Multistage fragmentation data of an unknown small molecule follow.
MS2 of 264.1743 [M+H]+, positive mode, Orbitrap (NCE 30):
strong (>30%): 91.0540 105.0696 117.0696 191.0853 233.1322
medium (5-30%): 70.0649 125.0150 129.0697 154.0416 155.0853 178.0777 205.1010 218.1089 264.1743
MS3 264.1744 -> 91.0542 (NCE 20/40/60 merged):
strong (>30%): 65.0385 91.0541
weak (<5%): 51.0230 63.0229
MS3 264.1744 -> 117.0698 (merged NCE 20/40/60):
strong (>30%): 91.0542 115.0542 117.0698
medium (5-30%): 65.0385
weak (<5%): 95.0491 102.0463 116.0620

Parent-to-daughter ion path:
C19H22N+ -(C12H15N)-> C7H7+
C19H22N+ -(C10H13N)-> C9H9+
Q: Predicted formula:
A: C19H21N
Q: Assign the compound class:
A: Benzenoids / Dibenzocycloheptenes
Q: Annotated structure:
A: C(C=C1c2ccccc2CCc2ccccc21)CNC
Q: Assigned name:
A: nortriptyline
